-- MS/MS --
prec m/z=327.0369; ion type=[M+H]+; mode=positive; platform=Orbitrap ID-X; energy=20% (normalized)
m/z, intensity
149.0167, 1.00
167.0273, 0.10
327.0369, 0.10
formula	C15H10N4OS2
fragments	149.0167 C7H5N2S+
smiles	O=c1nc(SCc2cccc3nsnc23)[nH]c2ccccc12
